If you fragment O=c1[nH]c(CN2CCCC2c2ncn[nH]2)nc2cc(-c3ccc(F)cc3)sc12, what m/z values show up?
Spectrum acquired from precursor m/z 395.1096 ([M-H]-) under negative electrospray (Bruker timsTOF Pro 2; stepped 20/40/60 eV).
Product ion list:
ions = [
    (395.109, 100, "C19H16FN6OS-"),
    (326.077, 5, "C17H13FN3OS-"),
    (286.045, 5, "C14H9FN3OS-"),
    (274.046, 75, "C13H9FN3OS-"),
    (259.033, 9),
    (258.027, 15),
    (245.019, 2, "C12H6FN2OS-"),
    (216.016, 2, "C11H5FN2S-"),
    (202.013, 8),
    (151.002, 2),
    (108.056, 8, "C5H6N3-"),
    (81.975, 4)
]
CCS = 196.3
